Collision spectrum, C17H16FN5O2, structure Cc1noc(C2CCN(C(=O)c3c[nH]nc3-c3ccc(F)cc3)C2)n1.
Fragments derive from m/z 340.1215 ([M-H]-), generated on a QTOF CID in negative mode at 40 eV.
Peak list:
mz 132.036 abund 4 / mz 160.042 abund 6 / mz 161.053 abund 9 "C9H6FN2-" / mz 188.038 abund 14 / mz 189.047 abund 6 "C10H6FN2O-" / mz 200.062 abund 4 "C11H7FN3-" / mz 256.088 abund 100 / mz 340.121 abund 15 "C17H15FN5O2-"
Collision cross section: 208.9
